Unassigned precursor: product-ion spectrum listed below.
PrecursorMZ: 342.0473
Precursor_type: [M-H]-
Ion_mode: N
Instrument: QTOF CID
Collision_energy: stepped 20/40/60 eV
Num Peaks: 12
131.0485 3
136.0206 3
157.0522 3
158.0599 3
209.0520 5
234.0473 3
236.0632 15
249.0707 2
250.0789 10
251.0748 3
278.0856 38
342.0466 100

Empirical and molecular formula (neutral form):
C15H10FN5O2S
Annotation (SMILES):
N#Cc1c(F)cccc1S(=O)(=O)Nc1cccc(-c2nnc[nH]2)c1
Any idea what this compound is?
2-cyano-3-fluoro-N-[3-(4H-1,2,4-triazol-3-yl)phenyl]benzene-1-sulfonamide
